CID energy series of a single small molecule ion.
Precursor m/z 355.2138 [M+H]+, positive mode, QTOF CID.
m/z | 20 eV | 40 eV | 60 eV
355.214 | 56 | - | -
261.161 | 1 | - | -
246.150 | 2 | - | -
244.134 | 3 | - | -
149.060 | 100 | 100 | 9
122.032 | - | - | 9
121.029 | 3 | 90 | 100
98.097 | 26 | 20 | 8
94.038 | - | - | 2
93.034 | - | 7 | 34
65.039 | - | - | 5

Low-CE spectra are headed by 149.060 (C9H9O2+); high-CE spectra are headed by 121.029 (C7H5O2+).
Formula: C20H26N4O2
Smiles: CCOc1ccc(C(=O)N(Cc2cncnc2)C2CCCNCC2)cc1
